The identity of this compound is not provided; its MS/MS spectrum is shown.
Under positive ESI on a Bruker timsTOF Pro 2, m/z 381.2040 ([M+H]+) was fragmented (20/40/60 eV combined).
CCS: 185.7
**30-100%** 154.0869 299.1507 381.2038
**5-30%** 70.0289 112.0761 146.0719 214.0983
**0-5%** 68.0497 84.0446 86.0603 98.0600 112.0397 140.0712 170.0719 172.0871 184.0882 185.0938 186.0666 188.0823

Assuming [M+H]+, subtracting the adduct gives 381.2040 - 1.0073 = 380.1967 Da for the neutral.
Neutral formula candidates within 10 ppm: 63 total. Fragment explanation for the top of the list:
C20H24N6O2 +1.7 ppm, 100%
C15H25ClN10 +4.0 ppm, 100%
C19H28N2O6 +5.2 ppm, 100%
NOTE: C20H24N6O2 and C15H25ClN10 tie on coverage -> reporting C20H24N6O2 (+1.7 ppm, RDBE 12)
Formulas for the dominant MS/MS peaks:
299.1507 C16H19N4O2+, loss of C4H6N2
214.0983 C12H12N3O+, loss of C8H13N3O
154.0869 C8H12NO2+, loss of C12H13N5
146.0719 C8H8N3+, loss of C12H17N3O2
112.0761 C6H10NO+, loss of C14H15N5O
84.0446 C4H6NO+, loss of C16H19N5O
70.0289 C3H4NO+, loss of C17H21N5O
Possible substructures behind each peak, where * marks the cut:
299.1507 *CCCC(=O)N1CCOCC1c1ncnn1-c1ccccc1
214.0983 *CCOCC(*)c1ncnn1-c1ccccc1
154.0869 *CCCC(=O)N1CCOCC1*
146.0719 *c1ncnn1-c1ccccc1
What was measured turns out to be n1cnn(-c2ccccc2)c1C1COCCN1C(=O)CCCn1ccnc1C, i.e. C20H24N6O2.
